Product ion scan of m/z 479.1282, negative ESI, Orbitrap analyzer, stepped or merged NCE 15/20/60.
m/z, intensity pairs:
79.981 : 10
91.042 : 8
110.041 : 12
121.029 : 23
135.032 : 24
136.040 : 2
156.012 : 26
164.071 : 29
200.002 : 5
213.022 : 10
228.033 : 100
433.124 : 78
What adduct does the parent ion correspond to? [M+HCOO]-
Calculate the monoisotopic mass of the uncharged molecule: 434.1312
Proposed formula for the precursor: C22H24FN2O7S-
Formula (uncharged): C21H23FN2O5S
Degrees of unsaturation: 11
Tentative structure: CCOC(=O)c1cccc(S(=O)(=O)N2CCC(C(=O)Nc3ccc(F)cc3)CC2)c1
